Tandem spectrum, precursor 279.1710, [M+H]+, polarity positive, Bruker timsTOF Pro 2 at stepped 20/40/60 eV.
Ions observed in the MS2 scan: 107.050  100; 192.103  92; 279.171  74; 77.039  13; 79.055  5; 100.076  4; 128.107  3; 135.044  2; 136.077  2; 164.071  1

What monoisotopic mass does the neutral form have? 278.1630. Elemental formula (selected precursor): C15H23N2O3+. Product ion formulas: 192.103 C11H14NO2+, 107.050 C7H7O+, 77.039 C6H5+. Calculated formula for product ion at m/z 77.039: C6H5+. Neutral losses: C4H9NO (morpholine) to 192.103. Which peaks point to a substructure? 100.076 = methylene-morpholinium; 77.039 = phenyl. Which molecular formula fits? C15H22N2O3. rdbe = 6. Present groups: amide; phenol; tertiary amine; benzene ring; morpholine. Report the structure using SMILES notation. O=C(Cc1cccc(O)c1)NCCCN1CCOCC1.
